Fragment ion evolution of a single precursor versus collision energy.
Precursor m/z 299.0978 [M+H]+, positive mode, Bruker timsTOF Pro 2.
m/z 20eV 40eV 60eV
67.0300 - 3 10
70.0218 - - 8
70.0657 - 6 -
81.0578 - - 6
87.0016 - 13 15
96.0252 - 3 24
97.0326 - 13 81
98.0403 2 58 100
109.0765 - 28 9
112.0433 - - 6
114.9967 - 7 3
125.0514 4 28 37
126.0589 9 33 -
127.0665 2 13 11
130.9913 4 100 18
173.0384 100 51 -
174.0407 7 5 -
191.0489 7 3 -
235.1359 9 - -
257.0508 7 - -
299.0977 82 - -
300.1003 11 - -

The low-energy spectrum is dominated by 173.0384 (C6H9N2O2S+), the high-energy spectrum by 98.0403 (C5H5FN+).
FRAGMENTS: 173.0384 C6H9N2O2S+, 130.9913 C3H3N2O2S+, 127.0665 C6H8FN2+, 125.0514 C6H6FN2+, 109.0765 C6H9N2+, 98.0403 C5H5FN+, 96.0252 C5H3FN+, 87.0016 C2H3N2S+
FORMULA: C12H15FN4O2S
NAME: N-(3-fluoropyridin-2-yl)-N-methyl-1-(propan-2-yl)-1H-imidazole-4-sulfonamide
SMILES: CC(C)n1cnc(S(=O)(=O)N(C)c2ncccc2F)c1
